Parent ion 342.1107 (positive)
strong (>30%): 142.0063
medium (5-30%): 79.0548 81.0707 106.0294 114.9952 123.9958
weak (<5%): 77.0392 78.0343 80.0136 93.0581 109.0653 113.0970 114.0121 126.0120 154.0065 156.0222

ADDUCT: [M+H]+
NEUTRAL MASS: 341.1030
FORMULA: C16H20ClNO5
DIAGNOSTIC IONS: 77.0392 = phenyl
SMILES: COC1(C(=O)Nc2ccc(OCC(=O)O)c(Cl)c2)CCCCC1
NAME: 2-[2-chloro-4-(1-methoxycyclohexaneamido)phenoxy]acetic acid
INSTRUMENT: Bruker timsTOF Pro 2
COLLISION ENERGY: 60 eV
CCS: 184.9
